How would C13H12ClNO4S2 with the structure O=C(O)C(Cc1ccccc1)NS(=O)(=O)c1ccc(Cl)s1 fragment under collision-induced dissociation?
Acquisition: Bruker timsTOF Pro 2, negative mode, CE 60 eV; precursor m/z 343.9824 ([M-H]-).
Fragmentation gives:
116.9570[100] <C4H2ClS->, 80.9814[88] <C4HS->, 159.9538[22] <C4H2NO2S2->, 77.9659[10] <NO2S->
CCS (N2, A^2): 170.4
